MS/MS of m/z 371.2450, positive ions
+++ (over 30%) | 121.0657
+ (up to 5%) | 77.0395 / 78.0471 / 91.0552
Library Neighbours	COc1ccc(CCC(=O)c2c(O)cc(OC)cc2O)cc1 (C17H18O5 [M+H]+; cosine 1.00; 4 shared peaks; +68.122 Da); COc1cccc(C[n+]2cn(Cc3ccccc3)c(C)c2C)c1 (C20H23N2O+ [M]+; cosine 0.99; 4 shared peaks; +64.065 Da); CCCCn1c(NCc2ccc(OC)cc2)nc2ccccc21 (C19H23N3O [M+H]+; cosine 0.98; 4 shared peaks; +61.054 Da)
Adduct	[M+H]+
Candidate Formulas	C13H32ClFN8O (+1.5 ppm), C12H32FN8O2P (+2.0 ppm), C21H30N4O2 (+2.3 ppm), C11H28F2N10O2 (+3.4 ppm), C15H35FN4O3S (-9.9 ppm); 36 CHNOPSFCl formulas within 10 ppm
Formula	C21H30N4O2
Diagnostic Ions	121.0657 = methoxybenzyl, 91.0552 = benzyl/tropylium
Smiles	CCCn1cc(C(=O)NCC2CCN(Cc3ccc(OC)cc3)CC2)cn1
Instrument	Bruker timsTOF Pro 2
Collision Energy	40 eV
Ccs	197.2
